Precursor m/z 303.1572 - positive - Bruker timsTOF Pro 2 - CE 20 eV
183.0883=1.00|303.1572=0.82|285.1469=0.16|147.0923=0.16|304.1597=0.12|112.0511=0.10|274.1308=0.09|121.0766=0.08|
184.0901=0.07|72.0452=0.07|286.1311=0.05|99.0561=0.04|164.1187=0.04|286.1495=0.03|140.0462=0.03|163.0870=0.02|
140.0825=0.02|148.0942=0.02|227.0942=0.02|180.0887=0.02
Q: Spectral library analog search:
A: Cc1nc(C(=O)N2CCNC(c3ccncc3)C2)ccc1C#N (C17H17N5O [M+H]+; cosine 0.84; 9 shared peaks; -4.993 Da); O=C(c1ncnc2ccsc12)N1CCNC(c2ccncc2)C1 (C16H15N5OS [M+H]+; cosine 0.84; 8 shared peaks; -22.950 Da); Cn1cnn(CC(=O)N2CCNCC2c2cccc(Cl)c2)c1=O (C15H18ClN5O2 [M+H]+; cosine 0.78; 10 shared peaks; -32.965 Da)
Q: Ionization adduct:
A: [M+H]+
Q: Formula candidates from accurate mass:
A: C14H18N6O2 (+2.6 ppm), C18H22O4 (-6.2 ppm), C13H22N2O6 (+7.1 ppm); 31 CHNOPSFCl formulas within 10 ppm
Q: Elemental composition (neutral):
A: C14H18N6O2
Q: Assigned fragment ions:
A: 285.1469 C14H17N6O+, 183.0883 C7H11N4O2+, 147.0923 C9H11N2+
Q: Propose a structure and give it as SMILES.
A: C(C(=O)N1CCNCC1c1ccncc1)n1ncn(C)c1=O
